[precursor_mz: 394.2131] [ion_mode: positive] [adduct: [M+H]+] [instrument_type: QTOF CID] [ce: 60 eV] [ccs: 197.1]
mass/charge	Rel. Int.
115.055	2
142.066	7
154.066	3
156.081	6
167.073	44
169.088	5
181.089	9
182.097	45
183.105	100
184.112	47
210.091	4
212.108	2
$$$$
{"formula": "C23H27N3O3", "smiles": "Cc1ccc2nc(C3CC3)cc(C(=O)N3CCC(C4(C)COC(=O)N4)CC3)c2c1"}
